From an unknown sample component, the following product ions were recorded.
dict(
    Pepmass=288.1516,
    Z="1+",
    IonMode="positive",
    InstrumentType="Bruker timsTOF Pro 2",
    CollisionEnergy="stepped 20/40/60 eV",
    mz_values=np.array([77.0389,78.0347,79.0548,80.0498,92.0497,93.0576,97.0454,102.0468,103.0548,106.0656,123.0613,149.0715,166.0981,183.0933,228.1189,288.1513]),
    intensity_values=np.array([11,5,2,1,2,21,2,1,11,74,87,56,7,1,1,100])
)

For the [M+H]+ case the neutral comes to 288.1516 - 1.0073 = 287.1443 Da.
Elemental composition C16H18FN3O (+3.2 ppm, RDBE 9), picked from 16 formulas within 10 ppm.
Subformula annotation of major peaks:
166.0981 C8H12N3O+, loss of C8H7F
149.0715 C8H9N2O+, loss of C8H10FN
123.0613 C8H8F+, loss of C8H11N3O
106.0656 C7H8N+, loss of C9H11FN2O
103.0548 C8H7+, loss of C8H12FN3O
93.0576 C6H7N+, loss of C10H12FN2O
77.0389 C6H5+, loss of C10H14FN3O; phenyl
The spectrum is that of 3-[(3-fluoro-4-methylphenyl)methyl]-1-[2-(pyridin-3-yl)ethyl]urea, C16H18FN3O, SMILES c1ccncc1CCNC(=O)NCc1ccc(C)c(F)c1.
Exact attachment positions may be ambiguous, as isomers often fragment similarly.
